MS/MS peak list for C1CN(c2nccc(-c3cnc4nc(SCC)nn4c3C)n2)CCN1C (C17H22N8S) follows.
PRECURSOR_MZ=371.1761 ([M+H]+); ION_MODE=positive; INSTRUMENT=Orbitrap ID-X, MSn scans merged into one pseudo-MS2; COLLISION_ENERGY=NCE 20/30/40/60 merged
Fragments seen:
mz,intensity
371.1763,70
314.1182,100
254.1146,48
253.1068,37
252.0989,4
239.1037,4
238.0833,6
212.0930,3
160.0868,13
159.0665,3
146.0711,40
58.0649,7
